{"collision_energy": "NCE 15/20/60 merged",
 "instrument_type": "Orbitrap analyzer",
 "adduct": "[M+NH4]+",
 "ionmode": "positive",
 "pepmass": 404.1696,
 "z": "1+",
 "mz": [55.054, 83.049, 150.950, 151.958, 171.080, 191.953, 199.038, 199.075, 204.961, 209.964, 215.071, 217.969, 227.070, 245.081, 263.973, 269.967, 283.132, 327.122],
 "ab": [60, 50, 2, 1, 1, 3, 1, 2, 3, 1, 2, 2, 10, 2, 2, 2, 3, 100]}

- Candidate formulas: C21H22O7 (-2.0 ppm), C17H19ClN8O (-3.3 ppm), C10H18F4N10S (-3.9 ppm), C13H28FN4O2PS2 (-4.6 ppm), C17H23F5O2S (+4.9 ppm); 70 CHNOPSFCl formulas within 5 ppm
- What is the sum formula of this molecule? C21H22O7
- The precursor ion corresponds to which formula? C21H26NO7+
- Which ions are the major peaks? 327.122 C19H19O5+; 227.070 C14H11O3+; 83.049 C5H7O+; 55.054 C4H7+
- What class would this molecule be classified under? Coumarins and derivatives / Pyranocoumarins
- Substructure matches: ester, benzene ring
- Assigned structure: CC=C(C)C(=O)OC1C(OC(C)=O)c2c(ccc3ccc(=O)oc23)OC1(C)C
- What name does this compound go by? DL-Praeruptorin A
- Literature-reported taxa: Peucedanum japonicum
